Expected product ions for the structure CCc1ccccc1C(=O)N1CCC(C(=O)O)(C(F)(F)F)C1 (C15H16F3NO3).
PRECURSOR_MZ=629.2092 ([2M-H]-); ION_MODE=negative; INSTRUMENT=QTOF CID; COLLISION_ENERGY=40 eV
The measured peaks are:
m/z (Th) & height & assignment \\
98.042 & 98 &  \\
158.055 & 80 &  \\
158.062 & 300 &  \\
180.084 & 43 &  \\
214.071 & 49 &  \\
270.111 & 999 & C14H15F3NO- \\
CCS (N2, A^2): 234.7
